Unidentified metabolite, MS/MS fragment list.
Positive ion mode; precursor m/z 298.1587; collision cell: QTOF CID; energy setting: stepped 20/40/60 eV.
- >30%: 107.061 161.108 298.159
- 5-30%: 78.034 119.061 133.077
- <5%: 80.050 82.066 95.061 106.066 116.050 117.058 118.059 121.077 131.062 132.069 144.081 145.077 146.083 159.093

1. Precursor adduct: [M+H]+
2. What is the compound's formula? C14H23N3O2S
3. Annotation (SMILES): CCCCS(=O)(=O)NC1CCN(c2ccccn2)CC1
